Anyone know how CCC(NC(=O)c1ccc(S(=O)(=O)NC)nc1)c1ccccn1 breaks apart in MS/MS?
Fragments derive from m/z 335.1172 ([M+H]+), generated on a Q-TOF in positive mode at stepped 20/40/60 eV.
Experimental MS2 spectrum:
78.0339 66 C5H4N+
80.0495 38 C5H6N+
92.0496 275 C6H6N+
118.0653 34 C8H8N+
120.0812 999 C8H10N+
135.0557 82 C7H7N2O+
216.0439 33 C7H10N3O3S+
335.1173 399 C15H19N4O3S+
CCS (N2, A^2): 184.8
